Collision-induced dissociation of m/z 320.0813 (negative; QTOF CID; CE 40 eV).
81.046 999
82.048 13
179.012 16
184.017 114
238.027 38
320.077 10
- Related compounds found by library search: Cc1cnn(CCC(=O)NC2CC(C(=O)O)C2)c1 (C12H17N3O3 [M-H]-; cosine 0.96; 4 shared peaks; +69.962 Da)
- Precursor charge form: [M-H]-
- What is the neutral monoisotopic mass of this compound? 321.0880
- Which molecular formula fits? C15H16ClN3O3
- Notes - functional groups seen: ester; amide; methoxy; benzene ring; pyrazole; aryl chloride
- Predicted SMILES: COC(=O)c1cc(Cl)cc(NC(=O)CCn2cc(C)cn2)c1
